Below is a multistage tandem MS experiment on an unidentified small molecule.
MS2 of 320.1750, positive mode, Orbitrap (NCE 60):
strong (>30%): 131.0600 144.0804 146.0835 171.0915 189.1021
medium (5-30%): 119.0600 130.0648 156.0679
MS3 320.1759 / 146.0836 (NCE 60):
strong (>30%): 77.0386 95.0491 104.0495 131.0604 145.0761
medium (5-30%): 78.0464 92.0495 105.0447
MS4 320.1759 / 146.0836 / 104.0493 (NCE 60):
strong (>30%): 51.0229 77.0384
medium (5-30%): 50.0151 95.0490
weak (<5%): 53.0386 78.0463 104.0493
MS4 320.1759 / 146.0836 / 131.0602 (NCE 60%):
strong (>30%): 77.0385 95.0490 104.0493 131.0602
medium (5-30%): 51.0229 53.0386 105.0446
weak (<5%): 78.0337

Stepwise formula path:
C20H22N3O+, minus C11H12NO gives C9H10N2+, minus C2H4N gives C7H6N+
C20H22N3O+, minus C11H12NO gives C9H10N2+, minus CH3 gives C8H7N2+
- Anyone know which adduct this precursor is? [M+H]+
- Identify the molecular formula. C20H21N3O
- SMILES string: Cc1[nH]c2ccccc2c1Cc1nc2ccccc2n1CC(C)O
